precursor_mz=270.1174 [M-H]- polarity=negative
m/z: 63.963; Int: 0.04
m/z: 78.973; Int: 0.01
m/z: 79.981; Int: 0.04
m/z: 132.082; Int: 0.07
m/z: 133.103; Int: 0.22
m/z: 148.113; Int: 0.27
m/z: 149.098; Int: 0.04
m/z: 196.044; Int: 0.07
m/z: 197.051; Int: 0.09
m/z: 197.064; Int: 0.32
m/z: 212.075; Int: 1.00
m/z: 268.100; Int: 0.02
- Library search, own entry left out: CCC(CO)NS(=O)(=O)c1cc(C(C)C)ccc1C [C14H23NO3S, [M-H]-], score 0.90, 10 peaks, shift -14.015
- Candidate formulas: C13H21NO3S (+1.7 ppm), C11H23F2NS2 (+2.5 ppm), C9H20F2N3O2P (-5.3 ppm), C7H22N5O2PS (+5.5 ppm), C10H19F2NO5 (+5.7 ppm); 16 CHNOPSFCl formulas within 10 ppm
- What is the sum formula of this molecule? C13H21NO3S
- Molecular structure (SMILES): CC(O)CNS(=O)(=O)c1ccc(C(C)(C)C)cc1
- What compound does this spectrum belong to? 4-tert-butyl-N-(2-hydroxypropyl)benzene-1-sulfonamide
- Instrument: Bruker timsTOF Pro 2
- CE: 40 eV
- CCS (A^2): 170.1
